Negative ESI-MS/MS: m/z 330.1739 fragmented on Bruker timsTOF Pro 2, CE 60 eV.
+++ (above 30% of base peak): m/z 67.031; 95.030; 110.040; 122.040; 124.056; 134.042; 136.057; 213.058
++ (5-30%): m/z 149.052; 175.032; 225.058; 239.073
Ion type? [M-H]-
Monoisotopic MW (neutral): 331.1808
Calculated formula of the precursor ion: C17H21FN5O-
List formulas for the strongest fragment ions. 213.058 C11H6FN4-, 149.052 C8H6FN2-, 136.057 C8H7FN-, 134.042 C8H5FN-, 124.056 C7H7FN-, 122.040 C7H5FN-, 110.040 C6H5FN-, 95.030 C6H4F-
Which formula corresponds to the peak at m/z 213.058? C11H6FN4-
Loss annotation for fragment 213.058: C6H15NO
Molecular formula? C17H22FN5O
How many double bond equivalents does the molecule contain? 9
Functional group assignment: amide, tertiary amine, aniline nitrogen, benzene ring, piperazine, pyrazole, aryl fluoride
SMILES: CC(NC(=O)c1cc[nH]n1)c1cc(F)ccc1N1CCN(C)CC1
